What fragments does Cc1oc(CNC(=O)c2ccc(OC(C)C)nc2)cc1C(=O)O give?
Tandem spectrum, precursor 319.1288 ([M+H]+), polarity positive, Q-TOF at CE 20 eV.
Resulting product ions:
dominant (>30%):
139.040 [C7H7O3+],277.083 [C13H13N2O5+]
intermediate (5-30%):
122.024 [C6H4NO2+],151.051 [C7H7N2O2+],259.072 [C13H11N2O4+]
Ion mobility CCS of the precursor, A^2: 188.4
